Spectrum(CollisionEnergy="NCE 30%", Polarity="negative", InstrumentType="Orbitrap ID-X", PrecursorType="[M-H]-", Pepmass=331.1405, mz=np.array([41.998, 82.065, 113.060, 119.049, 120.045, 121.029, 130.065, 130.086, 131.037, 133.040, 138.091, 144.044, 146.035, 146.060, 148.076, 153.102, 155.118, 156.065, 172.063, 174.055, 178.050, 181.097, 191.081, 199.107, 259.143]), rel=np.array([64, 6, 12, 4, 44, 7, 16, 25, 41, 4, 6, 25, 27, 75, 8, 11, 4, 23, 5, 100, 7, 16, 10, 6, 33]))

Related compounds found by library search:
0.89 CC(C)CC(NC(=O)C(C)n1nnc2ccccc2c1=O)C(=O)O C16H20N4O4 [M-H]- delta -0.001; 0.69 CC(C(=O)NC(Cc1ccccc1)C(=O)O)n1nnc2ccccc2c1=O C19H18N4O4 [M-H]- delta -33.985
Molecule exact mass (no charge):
332.1485
Formula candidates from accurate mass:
C16H20N4O4 (-2.0 ppm), C15H28Cl2F2O (-2.3 ppm), C9H26ClN6O3P (-4.4 ppm); 24 CHNOPSFCl formulas within 5 ppm
Neutral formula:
C16H20N4O4
Structure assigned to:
EiM07-17605
Connectivity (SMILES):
CCC(C)C(NC(=O)C(C)n1nnc2ccccc2c1=O)C(=O)O
